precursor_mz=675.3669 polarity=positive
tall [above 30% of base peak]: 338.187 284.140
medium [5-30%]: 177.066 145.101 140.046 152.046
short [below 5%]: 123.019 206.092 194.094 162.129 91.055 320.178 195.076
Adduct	[2M+H]+
Neutral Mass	337.1790
Formula	C20H23N3O2
Groups	amide; benzene ring; pyrrolidine
Smiles	O=C(c1cnc(OCC2CC2)cn1)N1CCCC1Cc1ccccc1
Instrument	Bruker timsTOF Pro 2
Collision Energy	stepped 20/40/60 eV
Ccs	261.3
